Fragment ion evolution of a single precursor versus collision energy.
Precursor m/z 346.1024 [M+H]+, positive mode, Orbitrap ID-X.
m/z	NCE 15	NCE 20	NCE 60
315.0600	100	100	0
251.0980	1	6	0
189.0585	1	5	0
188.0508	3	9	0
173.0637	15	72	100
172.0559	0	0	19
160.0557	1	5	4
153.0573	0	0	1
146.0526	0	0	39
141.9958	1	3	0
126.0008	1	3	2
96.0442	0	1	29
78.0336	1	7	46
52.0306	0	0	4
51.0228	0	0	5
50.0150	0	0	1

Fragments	315.0600 C16H12FN2O2S+, 172.0559 C11H7FN+, 78.0336 C5H4N+
Formula	C17H16FN3O2S
Class	Organoheterocyclic compounds > Pyrroles > Substituted pyrroles
Smiles	CNCc1cc(-c2ccccc2F)n(S(=O)(=O)c2cccnc2)c1
Name	Vonoprazan
